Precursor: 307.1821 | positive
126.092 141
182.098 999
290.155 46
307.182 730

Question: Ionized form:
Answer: [M+H]+
Question: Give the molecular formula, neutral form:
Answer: C17H23FN2O2
Question: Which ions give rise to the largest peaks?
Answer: 290.155 C17H21FNO2+, 182.098 C10H13FNO+, 126.092 C7H12NO+
Question: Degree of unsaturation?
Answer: 7
Question: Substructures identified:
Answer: amide; primary amine; benzene ring; morpholine; aryl fluoride
Question: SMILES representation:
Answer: NC1CCCC(C(=O)N2CCOC(c3ccccc3F)C2)C1
Question: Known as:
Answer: 3-[2-(2-fluorophenyl)morpholine-4-carbonyl]cyclohexan-1-amine
Question: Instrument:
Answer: Bruker timsTOF Pro 2
Question: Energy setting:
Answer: 20 eV
Question: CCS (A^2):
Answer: 175.0
